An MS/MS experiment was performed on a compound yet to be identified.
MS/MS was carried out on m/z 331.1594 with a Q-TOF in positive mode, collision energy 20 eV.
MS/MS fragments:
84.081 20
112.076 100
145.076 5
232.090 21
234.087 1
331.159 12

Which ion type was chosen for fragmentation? [M+H]+. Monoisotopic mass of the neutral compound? 330.1514. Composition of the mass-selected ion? C17H23N4OS+. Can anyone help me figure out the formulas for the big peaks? 232.090 C12H14N3S+; 112.076 C6H10NO+; 84.081 C5H10N+. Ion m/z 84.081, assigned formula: C5H10N+. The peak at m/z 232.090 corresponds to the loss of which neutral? C5H9NO. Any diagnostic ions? 84.081 = tetrahydropyridinium (piperidine type). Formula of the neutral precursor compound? C17H22N4OS. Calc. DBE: 9. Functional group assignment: lactam; thioether; benzene ring. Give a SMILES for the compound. c1cc(-c2nnc(SCN3CCCCC3=O)n2CC)ccc1C.
